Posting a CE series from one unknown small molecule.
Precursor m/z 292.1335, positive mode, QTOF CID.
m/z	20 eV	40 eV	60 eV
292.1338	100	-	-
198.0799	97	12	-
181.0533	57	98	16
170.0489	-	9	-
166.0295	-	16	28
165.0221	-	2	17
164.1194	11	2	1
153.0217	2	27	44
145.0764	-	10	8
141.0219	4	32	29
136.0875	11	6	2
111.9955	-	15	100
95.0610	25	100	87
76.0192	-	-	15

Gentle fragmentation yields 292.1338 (C14H19ClN5+) as the main ion, while stronger fragmentation makes 111.9955 (C5H3ClN+) the main ion.
PRECURSOR_TYPE: [M+H]+. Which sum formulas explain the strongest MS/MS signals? 198.0799 C9H13ClN3+; 181.0533 C9H10ClN2+; 166.0295 C8H7ClN2+; 165.0221 C8H6ClN2+; 153.0217 C7H6ClN2+; 145.0764 C9H9N2+; 141.0219 C6H6ClN2+; 136.0875 C7H10N3+. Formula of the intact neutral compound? C14H18ClN5. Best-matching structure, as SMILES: C1C(NCc2n[nH]cc2C)CCN1c1ncccc1Cl.
